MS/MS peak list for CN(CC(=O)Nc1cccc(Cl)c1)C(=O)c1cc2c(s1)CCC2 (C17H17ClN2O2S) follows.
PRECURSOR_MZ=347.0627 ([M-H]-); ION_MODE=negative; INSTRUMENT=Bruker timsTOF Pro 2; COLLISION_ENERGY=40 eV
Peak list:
weak, up to 5%: 109.012 [C6H5S-] 121.013 [C7H5S-] 151.990 [C7H3ClNO-] 164.054 [C9H10NS-] 179.040 195.032 [C9H8ClN2O-] | medium, 5 to 30%: 125.043 [C7H9S-] 137.042 177.026 194.066 [C10H12NOS-] 205.020 223.028 [C10H8ClN2O2-] | strong, over 30%: 123.028 [C7H7S-] 126.012 [C6H5ClN-] 208.005 [C9H5ClN2O2-]
CCS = 186.9
